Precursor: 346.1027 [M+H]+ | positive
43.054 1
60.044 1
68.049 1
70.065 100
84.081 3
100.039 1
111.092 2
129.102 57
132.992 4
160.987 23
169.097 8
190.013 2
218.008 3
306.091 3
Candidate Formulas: C18H20NO2PS (+0.5 ppm), C11H16ClN7O4 (+0.6 ppm), C10H16N7O5P (+1.1 ppm), C14H17F2N3O3S (-1.3 ppm), C9H20FN5O4S2 (+3.9 ppm); 37 CHNOPSFCl formulas within 5 ppm
Formula: C14H17F2N3O3S
Diagnostic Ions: 70.065 = pyrrolinium (proline/pyrrolidine immonium)
Smiles: CNC(=O)C1CCCN1C(=O)CNC(=O)c1ccsc1C(F)F
Instrument: Orbitrap ID-X, MSn scans merged into one pseudo-MS2
Collision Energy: NCE 15/20/40/60 merged
